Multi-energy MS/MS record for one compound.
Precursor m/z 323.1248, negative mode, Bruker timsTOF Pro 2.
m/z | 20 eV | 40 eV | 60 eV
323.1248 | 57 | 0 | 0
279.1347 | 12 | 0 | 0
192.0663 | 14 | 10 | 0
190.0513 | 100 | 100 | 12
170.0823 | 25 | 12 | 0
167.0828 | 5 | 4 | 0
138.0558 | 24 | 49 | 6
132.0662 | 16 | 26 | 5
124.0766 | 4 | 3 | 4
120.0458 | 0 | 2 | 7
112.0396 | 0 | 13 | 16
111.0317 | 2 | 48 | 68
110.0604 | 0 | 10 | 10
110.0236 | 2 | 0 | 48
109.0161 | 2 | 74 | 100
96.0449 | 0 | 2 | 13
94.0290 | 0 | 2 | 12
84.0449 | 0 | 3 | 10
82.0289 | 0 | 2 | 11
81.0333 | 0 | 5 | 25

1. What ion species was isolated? [M-H]-
2. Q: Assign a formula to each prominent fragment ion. 279.1347 C14H19N2O4-, 192.0663 C10H10NO3-, 190.0513 C10H8NO3-, 170.0823 C8H12NO3-, 138.0558 C7H8NO2-, 132.0662 C5H10NO3-, 112.0396 C5H6NO2-, 110.0604 C6H8NO-
3. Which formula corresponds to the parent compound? C15H20N2O6
4. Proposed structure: C(C(=O)O)N(CCOC)C(=O)C1CC(=O)N(Cc2ccco2)C1
5. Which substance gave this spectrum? 2-(1-{1-[(furan-2-yl)methyl]-5-oxopyrrolidin-3-yl}-N-(2-methoxyethyl)formamido)acetic acid
